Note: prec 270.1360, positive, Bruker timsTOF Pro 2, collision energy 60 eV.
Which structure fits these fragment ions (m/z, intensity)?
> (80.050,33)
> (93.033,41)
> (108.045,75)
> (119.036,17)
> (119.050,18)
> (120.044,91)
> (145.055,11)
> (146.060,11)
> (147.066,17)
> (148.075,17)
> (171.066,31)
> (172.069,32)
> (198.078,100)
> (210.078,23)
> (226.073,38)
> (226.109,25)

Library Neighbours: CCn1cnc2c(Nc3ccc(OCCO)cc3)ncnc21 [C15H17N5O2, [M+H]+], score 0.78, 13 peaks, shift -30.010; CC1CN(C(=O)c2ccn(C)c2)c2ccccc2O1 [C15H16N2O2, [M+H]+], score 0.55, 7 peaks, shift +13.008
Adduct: [M+H]+
Candidate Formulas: C13H20ClN3O (-2.8 ppm), C10H23NO5S (-3.6 ppm), C14H15N5O (+4.0 ppm), C9H21FN3O3P (-6.4 ppm), C9H15F4N5 (+8.8 ppm); 18 CHNOPSFCl formulas within 10 ppm
Formula: C14H15N5O
Rdbe: 10
Groups: methoxy, aniline nitrogen, benzene ring, imidazole, pyrimidine
Smiles: CCn1cnc2c(Nc3ccc(OC)cc3)ncnc21
Name: 9-ethyl-N-(4-methoxyphenyl)-9H-purin-6-amine
